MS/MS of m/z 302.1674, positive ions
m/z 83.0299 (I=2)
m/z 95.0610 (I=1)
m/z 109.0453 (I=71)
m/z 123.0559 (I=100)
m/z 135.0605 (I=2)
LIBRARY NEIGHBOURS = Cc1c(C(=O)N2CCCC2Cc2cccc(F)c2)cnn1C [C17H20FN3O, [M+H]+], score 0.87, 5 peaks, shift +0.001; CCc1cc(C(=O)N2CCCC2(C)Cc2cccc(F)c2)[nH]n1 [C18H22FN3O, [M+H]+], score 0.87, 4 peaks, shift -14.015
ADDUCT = [M+H]+
CANDIDATE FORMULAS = C15H25FNO2P (-1.9 ppm), C17H20FN3O (+3.6 ppm), C17H23N3S (-3.8 ppm), C9H24FN5O3S (+5.8 ppm); 21 CHNOPSFCl formulas within 10 ppm
FORMULA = C17H20FN3O
SMILES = Cc1[nH]nc(C(=O)NCC2(c3ccc(F)cc3)CCC2)c1C
INSTRUMENT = Bruker timsTOF Pro 2
COLLISION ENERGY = 40 eV
CCS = 170.7
